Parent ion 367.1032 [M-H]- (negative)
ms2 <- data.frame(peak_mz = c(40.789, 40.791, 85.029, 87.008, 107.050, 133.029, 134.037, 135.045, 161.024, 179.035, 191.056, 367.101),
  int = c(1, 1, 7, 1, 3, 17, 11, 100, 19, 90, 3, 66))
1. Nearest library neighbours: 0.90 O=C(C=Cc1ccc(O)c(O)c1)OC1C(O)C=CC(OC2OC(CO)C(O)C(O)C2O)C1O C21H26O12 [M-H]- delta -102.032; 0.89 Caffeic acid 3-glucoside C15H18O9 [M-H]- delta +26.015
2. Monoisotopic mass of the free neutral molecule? 368.1107
3. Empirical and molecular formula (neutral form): C17H20O9
4. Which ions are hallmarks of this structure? 191.056 = quinate; 179.035 = caffeate
5. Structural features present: ester, phenol, alcohol, methoxy, benzene ring
6. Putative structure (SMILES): c1cc(C=CC(=O)OC2CC(O)(C(=O)OC)CC(O)C2O)cc(O)c1O
7. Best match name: Methyl chlorogenate
8. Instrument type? Orbitrap ID-X
9. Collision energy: merged NCE 20/30/60
